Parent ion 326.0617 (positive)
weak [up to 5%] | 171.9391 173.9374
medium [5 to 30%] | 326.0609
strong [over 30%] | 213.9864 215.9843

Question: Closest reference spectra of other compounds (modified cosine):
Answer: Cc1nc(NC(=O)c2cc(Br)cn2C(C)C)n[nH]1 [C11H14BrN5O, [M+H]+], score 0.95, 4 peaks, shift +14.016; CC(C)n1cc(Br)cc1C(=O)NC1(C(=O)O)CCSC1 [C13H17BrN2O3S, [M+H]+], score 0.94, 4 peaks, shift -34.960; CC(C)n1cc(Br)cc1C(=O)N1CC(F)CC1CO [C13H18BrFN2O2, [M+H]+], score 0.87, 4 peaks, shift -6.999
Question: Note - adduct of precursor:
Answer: [M+H]+
Question: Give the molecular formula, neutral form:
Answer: C12H16BrN5O
Question: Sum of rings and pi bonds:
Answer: 7
Question: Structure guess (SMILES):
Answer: CCc1n[nH]c(NC(=O)c2cc(Br)cn2C(C)C)n1
Question: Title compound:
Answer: 4-bromo-N-(3-ethyl-1H-1,2,4-triazol-5-yl)-1-(propan-2-yl)-1H-pyrrole-2-carboxamide
Question: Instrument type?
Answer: Bruker timsTOF Pro 2
Question: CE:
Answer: 20 eV
Question: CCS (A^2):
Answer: 171.7
